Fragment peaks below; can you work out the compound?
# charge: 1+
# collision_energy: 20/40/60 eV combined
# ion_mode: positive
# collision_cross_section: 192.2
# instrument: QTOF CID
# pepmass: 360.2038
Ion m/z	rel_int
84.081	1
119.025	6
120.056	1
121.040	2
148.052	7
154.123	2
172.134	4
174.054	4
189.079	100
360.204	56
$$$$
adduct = [M+H]+
formula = C18H25N5O3
smiles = C1N(C(=O)Nc2cnc3c(c2)c(C)nn3C)CC2(CCOC2)OC1(C)C
name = N-{1,3-dimethyl-1H-pyrazolo[3,4-b]pyridin-5-yl}-7,7-dimethyl-2,6-dioxa-9-azaspiro[4.5]decane-9-carboxamide
